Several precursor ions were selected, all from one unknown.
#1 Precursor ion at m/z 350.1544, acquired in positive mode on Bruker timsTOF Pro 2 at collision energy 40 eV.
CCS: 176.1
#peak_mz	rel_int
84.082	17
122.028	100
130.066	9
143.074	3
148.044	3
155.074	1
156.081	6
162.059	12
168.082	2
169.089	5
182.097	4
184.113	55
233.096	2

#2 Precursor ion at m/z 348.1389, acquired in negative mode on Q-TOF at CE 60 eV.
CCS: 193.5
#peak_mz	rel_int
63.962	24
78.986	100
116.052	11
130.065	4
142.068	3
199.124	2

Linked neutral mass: 349.1471 from 350.1544 as [M+H]+; 349.1462 from 348.1389 as [M-H]-
Which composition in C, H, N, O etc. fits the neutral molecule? C17H23N3O3S. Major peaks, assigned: from the [M+H]+ precursor, 184.113 C13H14N+, 156.081 C11H10N+, 130.066 C9H8N+, 122.028 C3H8NO2S+, 84.082 C5H10N+. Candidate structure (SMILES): CN(CC(=O)N1CCCCC1c1cc2ccccc2[nH]1)S(C)(=O)=O.
